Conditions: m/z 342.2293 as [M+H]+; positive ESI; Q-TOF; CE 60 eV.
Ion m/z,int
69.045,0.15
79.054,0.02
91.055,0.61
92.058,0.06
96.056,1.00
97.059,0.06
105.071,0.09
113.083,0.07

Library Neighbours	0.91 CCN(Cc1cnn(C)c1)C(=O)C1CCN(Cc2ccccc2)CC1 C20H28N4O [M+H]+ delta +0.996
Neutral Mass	341.2216
Formula	C19H27N5O
Diagnostic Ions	91.055 = benzyl/tropylium
Smiles	Cn1cnc(CNC(=O)NC(CC2CCCCC2)c2ccccc2)n1
